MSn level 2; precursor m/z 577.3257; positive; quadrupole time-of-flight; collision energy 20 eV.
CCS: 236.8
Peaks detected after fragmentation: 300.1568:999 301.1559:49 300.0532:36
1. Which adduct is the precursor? [2M+Na]+
2. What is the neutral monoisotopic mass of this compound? 277.1678
3. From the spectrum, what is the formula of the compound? C16H23NO3
4. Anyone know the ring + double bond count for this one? 6
